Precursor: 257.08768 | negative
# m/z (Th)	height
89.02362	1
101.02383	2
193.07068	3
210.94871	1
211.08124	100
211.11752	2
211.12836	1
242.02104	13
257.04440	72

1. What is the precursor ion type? [M+HCOO]-
2. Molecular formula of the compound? C7H16O7
3. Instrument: Orbitrap ID-X
4. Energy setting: NCE 20%
